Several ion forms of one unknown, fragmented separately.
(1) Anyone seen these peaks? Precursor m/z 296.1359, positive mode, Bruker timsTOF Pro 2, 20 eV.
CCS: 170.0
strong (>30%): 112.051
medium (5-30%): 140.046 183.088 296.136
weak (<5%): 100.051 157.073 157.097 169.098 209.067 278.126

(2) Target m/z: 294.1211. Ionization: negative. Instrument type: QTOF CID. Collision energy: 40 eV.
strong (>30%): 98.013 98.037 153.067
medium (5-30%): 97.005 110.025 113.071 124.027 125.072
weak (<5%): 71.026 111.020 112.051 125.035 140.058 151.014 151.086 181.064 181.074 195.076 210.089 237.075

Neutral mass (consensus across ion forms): 295.1286 from 296.1359 as [M+H]+, 295.1284 from 294.1211 as [M-H]-
- What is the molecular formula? C12H17N5O4
- Which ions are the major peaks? from the [M-H]- precursor, 153.067 C7H9N2O2-; 125.072 C6H9N2O-; 113.071 C5H9N2O-; 110.025 C5H4NO2-; 98.037 C3H4N3O-
- Putative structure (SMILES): CC(C)N1C(=O)CC(NC(=O)Cn2ncn(C)c2=O)C1=O
- Library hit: N-[2,5-dioxo-1-(propan-2-yl)pyrrolidin-3-yl]-2-(4-methyl-5-oxo-4,5-dihydro-1H-1,2,4-triazol-1-yl)acetamide
